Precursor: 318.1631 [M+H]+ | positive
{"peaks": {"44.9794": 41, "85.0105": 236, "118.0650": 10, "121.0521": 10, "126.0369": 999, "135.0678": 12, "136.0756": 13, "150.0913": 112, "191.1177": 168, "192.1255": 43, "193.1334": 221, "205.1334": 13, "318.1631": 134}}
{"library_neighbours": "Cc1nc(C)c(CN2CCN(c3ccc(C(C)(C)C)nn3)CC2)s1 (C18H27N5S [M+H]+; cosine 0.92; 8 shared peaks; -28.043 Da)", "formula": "C17H23N3OS", "smiles": "COc1ccccc1N1CCN(Cc2sc(C)nc2C)CC1", "instrument": "Orbitrap ID-X", "collision_energy": "NCE 20/30/60 merged"}
